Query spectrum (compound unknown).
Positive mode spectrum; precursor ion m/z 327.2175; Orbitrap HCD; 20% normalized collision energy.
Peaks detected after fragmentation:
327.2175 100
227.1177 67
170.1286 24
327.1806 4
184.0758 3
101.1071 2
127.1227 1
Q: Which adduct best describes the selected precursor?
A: [M+H]+
Q: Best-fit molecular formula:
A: C19H26N4O
Q: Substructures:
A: amide, tertiary amine, benzene ring, piperazine
Q: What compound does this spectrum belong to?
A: 1-METHYL-N-[2-(4-METHYLPIPERAZIN-1-YL)ETHYL]-4-PHENYL-1H-PYRROLE-2-CARBOXAMIDE
Q: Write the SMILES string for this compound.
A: C(CN1CCN(C)CC1)NC(=O)c1cc(-c2ccccc2)cn1C
